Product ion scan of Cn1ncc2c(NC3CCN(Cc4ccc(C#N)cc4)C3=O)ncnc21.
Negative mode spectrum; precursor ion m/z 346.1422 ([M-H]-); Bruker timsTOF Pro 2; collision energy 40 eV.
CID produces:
275.105 : 0.06 (C15H11N6-)
188.094 : 0.05 (C9H10N5-)
174.078 : 0.29 (C8H8N5-)
148.063 : 1.00 (C6H6N5-)
147.067 : 0.10 (C7H7N4-)
133.051 : 0.08 (C6H5N4-)
121.051 : 0.08 (C5H5N4-)
116.050 : 0.89 (C8H6N-)
CCS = 187.0
